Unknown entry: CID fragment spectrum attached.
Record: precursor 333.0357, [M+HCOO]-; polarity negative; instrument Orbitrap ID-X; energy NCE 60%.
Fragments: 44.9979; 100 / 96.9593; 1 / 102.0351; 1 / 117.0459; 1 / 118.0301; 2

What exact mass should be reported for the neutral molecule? 288.0380
Q: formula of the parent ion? C12H11F2N2O5S-
Give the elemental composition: C11H10F2N2O3S
Rings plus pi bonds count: 7
Structural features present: nitrile; sulfonamide; benzene ring
Inferred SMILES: N#Cc1ccc(S(=O)(=O)N2CC(OC(F)F)C2)cc1
Name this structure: 4-{[3-(difluoromethoxy)azetidin-1-yl]sulfonyl}benzonitrile
